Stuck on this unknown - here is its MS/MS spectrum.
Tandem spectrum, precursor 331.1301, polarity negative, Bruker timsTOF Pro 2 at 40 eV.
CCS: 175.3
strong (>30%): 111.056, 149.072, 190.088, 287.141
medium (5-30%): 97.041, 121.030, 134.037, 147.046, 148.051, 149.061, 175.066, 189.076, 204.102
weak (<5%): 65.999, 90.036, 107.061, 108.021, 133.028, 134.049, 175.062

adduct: [M-H]-
formula: C17H20N2O5
name: 2-{[2-(2,4-dimethoxyphenyl)pyrrolidin-1-yl]methyl}-1,3-oxazole-4-carboxylic acid
smiles: C1(c2ccc(OC)cc2OC)CCCN1Cc1nc(C(=O)O)co1
